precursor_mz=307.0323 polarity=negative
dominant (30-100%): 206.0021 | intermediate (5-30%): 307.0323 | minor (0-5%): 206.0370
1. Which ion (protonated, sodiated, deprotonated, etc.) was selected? [M-H]-
2. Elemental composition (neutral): C12H12N4O2S2
3. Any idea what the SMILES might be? s1c(CCC)nnc1NC1=NS(=O)(=O)c2ccccc21
4. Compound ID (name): N-(5-propyl-1,3,4-thiadiazol-2-yl)-1,2-benzothiazol-3-amine 1,1-dioxide
5. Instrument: Orbitrap ID-X
6. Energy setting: 45% (normalized)
